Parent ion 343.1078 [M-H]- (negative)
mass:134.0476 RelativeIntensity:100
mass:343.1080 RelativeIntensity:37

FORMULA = C16H17ClN6O
FRAGMENTS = 134.0476 C5H4N5-
SMILES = CC(NC(=O)CCn1cnc2c(N)ncnc21)c1cccc(Cl)c1
INSTRUMENT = Bruker timsTOF Pro 2
COLLISION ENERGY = 20 eV
CCS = 184.6
